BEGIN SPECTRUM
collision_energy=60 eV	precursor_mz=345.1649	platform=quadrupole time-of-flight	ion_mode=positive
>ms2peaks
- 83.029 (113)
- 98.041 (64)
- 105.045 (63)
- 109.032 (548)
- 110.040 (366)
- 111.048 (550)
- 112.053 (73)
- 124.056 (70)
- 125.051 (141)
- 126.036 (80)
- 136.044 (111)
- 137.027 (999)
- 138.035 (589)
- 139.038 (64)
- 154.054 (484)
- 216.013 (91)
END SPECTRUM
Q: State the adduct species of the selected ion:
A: [M+H]+
Q: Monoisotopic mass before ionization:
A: 344.1570
Q: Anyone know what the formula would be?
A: C16H25FN2O3S
Q: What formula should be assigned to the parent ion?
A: C16H26FN2O3S+
Q: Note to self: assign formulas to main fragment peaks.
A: 216.013 C8H7FNO3S+; 138.035 C7H5FNO+; 110.040 C6H5FN+
Q: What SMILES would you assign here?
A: CC(C)CN(CC(C)C)C(=O)c1ccc(F)c(NS(C)(=O)=O)c1
